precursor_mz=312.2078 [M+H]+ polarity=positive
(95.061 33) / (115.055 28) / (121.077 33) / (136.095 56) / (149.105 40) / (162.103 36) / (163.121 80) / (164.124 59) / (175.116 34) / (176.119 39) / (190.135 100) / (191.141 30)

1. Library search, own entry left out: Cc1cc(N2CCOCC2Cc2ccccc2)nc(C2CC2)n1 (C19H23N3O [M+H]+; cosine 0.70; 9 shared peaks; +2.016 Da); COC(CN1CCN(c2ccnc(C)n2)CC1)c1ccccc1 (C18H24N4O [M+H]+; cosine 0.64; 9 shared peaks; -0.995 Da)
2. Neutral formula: C19H25N3O
3. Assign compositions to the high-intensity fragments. 190.135 C11H16N3+; 176.119 C10H14N3+; 162.103 C9H12N3+; 121.077 C7H9N2+; 115.055 C9H7+
4. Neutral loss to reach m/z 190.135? C8H10O
5. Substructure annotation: benzene ring, morpholine, pyrimidine
6. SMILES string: CC(C)(C)c1nccc(N2CCOCC2Cc2ccccc2)n1
7. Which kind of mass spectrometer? Bruker timsTOF Pro 2
8. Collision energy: 60 eV
9. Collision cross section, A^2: 172.2
